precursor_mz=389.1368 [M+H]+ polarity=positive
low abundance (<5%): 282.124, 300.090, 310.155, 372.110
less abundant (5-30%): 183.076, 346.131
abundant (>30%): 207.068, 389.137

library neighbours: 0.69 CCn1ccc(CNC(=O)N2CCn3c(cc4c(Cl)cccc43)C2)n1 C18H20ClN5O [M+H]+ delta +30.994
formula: C19H21ClN4O3
smiles: CCOC(=O)C1=C(C)NC(=O)NC1c1c(C)nn(-c2ccc(C)cc2)c1Cl
instrument: Orbitrap ID-X
collision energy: NCE 20%
